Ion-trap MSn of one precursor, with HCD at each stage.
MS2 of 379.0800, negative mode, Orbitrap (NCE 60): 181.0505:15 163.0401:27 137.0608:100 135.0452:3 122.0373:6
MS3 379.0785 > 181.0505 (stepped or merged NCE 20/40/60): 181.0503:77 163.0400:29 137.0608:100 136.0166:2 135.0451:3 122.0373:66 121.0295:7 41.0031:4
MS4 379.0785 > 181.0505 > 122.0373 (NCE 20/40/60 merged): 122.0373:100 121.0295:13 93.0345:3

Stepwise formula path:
C15H20ClO9- -(C6H11ClO5)-> C9H9O4- -(C2H3O2)-> C7H6O2-
{"adduct": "[M+Cl]-", "formula": "C15H20O9", "class": "Carbohydrates and carbohydrate conjugates", "smiles": "c1(OC2OC(CO)C(O)C(O)C2O)c(O)cccc1CCC(=O)O"}
